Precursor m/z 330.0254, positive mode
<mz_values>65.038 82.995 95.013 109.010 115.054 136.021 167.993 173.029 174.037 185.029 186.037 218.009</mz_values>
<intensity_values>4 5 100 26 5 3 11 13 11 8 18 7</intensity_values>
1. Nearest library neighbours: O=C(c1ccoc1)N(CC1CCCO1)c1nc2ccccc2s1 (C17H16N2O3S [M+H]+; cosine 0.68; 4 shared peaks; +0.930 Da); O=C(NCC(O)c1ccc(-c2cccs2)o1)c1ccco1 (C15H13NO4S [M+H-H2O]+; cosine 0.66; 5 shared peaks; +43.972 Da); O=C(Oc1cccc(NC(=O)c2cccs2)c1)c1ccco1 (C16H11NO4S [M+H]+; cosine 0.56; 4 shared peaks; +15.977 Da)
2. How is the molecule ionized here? [M+H]+
3. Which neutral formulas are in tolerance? C16H11NO3S2 (+0.3 ppm), C12H7F3N3O3P (+1.2 ppm), C10H9Cl2N7O2 (-4.1 ppm); 47 CHNOPSFCl formulas within 5 ppm
4. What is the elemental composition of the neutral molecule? C16H11NO3S2
5. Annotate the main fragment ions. 218.009 C11H8NS2+; 167.993 C7H6NS2+; 136.021 C7H6NS+; 95.013 C5H3O2+; 82.995 C4H3S+
6. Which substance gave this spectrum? 4-(1,3-benzothiazol-2-ylsulfanyl)-2-butynyl 2-furoate
7. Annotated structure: O=C(OCC#CCSc1nc2ccccc2s1)c1ccco1
8. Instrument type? Orbitrap ID-X
9. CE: 60% (normalized)
